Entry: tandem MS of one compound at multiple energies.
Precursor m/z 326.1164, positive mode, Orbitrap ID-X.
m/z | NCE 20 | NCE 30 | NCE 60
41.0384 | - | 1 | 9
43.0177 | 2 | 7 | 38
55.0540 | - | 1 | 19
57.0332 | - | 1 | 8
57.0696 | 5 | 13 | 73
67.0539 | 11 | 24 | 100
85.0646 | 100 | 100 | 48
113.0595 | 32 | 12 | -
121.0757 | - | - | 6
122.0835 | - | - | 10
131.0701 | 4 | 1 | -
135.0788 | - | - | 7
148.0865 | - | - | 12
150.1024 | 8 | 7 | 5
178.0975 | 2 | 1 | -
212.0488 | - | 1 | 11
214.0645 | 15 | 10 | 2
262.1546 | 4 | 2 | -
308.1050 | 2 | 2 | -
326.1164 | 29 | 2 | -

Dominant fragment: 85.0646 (C5H9O+) at low energy, 67.0539 (C5H7+) at high energy.
- Which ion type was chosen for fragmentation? [M+H]+
- Main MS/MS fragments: 214.0645 C8H12N3O2S+; 212.0488 C8H10N3O2S+; 148.0865 C8H10N3+; 113.0595 C6H9O2+; 85.0646 C5H9O+; 67.0539 C5H7+; 57.0696 C4H9+; 55.0540 C4H7+
- Neutral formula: C14H19N3O4S
- Suggested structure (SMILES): CN1c2ccc(NC(=O)C3CCOCC3)cc2N(C)S1(=O)=O
